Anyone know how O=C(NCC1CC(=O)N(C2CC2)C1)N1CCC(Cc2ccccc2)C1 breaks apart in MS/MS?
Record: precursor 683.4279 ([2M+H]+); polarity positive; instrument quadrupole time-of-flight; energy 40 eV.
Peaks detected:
# DOMINANT (over 30%)
145.101 [C11H13+]	188.108 [C12H14NO+]	342.218 [C20H28N3O2+]
# INTERMEDIATE (5 to 30%)
143.086 [C11H11+]	160.113 [C11H14N+]	162.128 [C11H16N+]	181.097 [C9H13N2O2+]	202.159
# MINOR (up to 5%)
91.056 [C7H7+]	271.146 [C16H19N2O2+]
CCS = 253.7
